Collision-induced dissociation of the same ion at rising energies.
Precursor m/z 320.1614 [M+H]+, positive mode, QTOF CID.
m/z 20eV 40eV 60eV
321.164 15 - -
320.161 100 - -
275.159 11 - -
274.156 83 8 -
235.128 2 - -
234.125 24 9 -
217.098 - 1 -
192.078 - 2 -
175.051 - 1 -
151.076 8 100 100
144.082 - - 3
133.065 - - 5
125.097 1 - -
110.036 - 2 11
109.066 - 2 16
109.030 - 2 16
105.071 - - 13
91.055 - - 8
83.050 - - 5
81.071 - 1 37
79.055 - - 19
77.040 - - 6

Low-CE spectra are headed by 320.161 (C16H22N3O4+); high-CE spectra are headed by 151.076 (C9H11O2+).
{"fragments": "274.156 C15H20N3O2+, 234.125 C12H16N3O2+, 151.076 C9H11O2+, 110.036 C4H4N3O+, 109.066 C7H9O+, 109.030 C6H5O2+, 105.071 C8H9+, 81.071 C6H9+", "formula": "C16H21N3O4", "smiles": "Cc1oc(C(C)C)cc1C(=O)Nc1cnn(C(C)(C)C(=O)O)c1"}
